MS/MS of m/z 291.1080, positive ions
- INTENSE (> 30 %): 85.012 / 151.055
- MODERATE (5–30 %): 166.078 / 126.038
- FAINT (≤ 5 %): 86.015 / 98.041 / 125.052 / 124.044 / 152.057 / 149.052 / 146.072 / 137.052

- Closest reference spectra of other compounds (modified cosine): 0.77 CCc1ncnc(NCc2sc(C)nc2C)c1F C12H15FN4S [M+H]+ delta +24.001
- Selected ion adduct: [M+H]+
- Molecular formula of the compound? C14H15FN4S
- What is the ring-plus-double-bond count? 9
- Proposed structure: Cc1nc(CNc2nc3cccc(F)c3n2C)c(C)s1
- Which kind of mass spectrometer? Bruker timsTOF Pro 2
- Collision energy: 60 eV
- CCS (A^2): 163.6
